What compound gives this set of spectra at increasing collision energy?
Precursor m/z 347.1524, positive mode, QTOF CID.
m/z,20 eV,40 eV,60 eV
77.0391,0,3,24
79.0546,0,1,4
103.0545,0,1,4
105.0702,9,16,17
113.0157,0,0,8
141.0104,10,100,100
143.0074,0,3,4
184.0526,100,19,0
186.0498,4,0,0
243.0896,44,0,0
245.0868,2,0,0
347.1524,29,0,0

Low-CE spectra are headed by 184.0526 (C9H11ClNO+); high-CE spectra are headed by 141.0104 (C7H6ClO+).
Adduct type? [M+H]+. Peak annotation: 243.0896 C11H16ClN2O2+, 184.0526 C9H11ClNO+, 141.0104 C7H6ClO+, 105.0702 C8H9+, 77.0391 C6H5+. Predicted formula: C19H23ClN2O2. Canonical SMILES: CC(c1ccccc1)N(C)C(=O)CN(C)Cc1cc(O)ccc1Cl.
